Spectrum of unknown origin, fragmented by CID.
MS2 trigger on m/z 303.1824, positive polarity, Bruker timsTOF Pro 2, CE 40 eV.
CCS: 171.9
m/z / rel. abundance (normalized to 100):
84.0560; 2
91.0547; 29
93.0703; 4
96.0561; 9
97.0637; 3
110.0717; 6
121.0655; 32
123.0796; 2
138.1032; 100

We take [M+H]+, so the intact neutral weighs 303.1824 - 1.0073 = 302.1751 Da.
Accurate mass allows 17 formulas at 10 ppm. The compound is C16H22N4O2 (+2.8 ppm, 8 rings plus double bonds).
Taking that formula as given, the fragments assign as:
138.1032 C7H12N3+, loss of C9H11NO2
121.0655 C8H9O+, loss of C8H14N4O
97.0637 C6H9O+, loss of C10H14N4O
96.0561 C4H6N3+, loss of C12H17NO2
93.0703 C7H9+, loss of C9H14N4O2
91.0547 C7H7+, loss of C9H16N4O2; benzyl/tropylium
Everything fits 2-(2-methoxyphenyl)-N-[2-methyl-1-(5-methyl-4H-1,2,4-triazol-3-yl)propyl]acetamide, C16H22N4O2, SMILES COc1ccccc1CC(=O)NC(c1nnc(C)[nH]1)C(C)C.
This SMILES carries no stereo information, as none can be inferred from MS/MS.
